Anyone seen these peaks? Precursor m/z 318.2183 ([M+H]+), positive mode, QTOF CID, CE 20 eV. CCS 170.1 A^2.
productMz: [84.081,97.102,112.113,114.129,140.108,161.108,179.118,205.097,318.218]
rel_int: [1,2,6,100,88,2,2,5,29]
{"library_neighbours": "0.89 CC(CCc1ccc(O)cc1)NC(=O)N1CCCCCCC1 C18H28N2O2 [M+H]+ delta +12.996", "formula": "C18H27N3O2", "smiles": "CNC(=O)c1cccc(CCNC(=O)N2CCC(C)CC2C)c1"}
